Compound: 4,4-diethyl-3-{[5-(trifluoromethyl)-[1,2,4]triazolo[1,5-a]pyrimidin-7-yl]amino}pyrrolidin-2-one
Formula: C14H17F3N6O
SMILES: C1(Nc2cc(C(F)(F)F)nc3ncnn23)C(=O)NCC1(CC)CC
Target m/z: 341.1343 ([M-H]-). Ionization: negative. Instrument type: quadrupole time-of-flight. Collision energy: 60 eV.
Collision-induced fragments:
mz,intensity,formula
90.0086,4,
92.0246,5,
117.0197,4,C5HN4-
126.0040,3,
132.0311,27,C5H2N5-
145.0015,9,
147.0048,12,
154.0231,3,
160.0123,22,
174.0163,19,
187.0236,100,C6H2F3N4-
200.0195,3,C6HF3N5-
202.0345,39,C6H3F3N5-
214.0349,3,C7H3F3N5-
254.0667,4,C10H7F3N5-
268.0810,10,C11H9F3N5-
